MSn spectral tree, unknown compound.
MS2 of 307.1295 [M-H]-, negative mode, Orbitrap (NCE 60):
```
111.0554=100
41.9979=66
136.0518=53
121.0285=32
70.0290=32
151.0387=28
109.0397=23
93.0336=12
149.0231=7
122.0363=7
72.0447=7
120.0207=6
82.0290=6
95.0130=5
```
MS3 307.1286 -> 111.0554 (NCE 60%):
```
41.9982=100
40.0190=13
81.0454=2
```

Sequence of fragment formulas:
C15H19N2O5- -(C10H12O4)-> C5H7N2O-
Question: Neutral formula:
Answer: C15H20N2O5
Question: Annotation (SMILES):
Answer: COc1cc(CN2CCNC(=O)C2CC(=O)O)cc(OC)c1
